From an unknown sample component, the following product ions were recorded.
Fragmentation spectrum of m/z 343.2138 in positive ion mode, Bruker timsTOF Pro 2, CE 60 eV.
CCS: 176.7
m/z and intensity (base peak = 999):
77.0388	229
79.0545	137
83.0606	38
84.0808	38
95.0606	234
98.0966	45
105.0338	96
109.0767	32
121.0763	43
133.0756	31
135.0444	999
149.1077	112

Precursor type [M+H]+; M(neutral) = 343.2138 - 1.0073 = 342.2065 Da.
33 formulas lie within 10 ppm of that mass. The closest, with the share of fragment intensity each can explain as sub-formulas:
C12H26N10S +0.8 ppm, 100%
C19H26N4O2 +2.8 ppm, 100%
C14H27ClN8 +5.3 ppm, 100%
Both C19H26N4O2 and C12H26N10S account for the product ions equally. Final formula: C19H26N4O2 (+2.8 ppm, RDBE 9).
Fragment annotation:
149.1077 C9H13N2+, loss of C10H14N2O2
135.0444 C8H7O2+, loss of C11H20N4
105.0338 C7H5O+, loss of C12H22N4O
98.0966 C6H12N+, loss of C13H15N3O2
95.0606 C5H7N2+, loss of C14H20N2O2
79.0545 C6H7+, loss of C13H20N4O2
77.0388 C6H5+, loss of C13H22N4O2; phenyl
The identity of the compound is CN1CCCC(CNCc2cccc3c2OCO3)C1c1ccnn1C, formula C19H26N4O2.
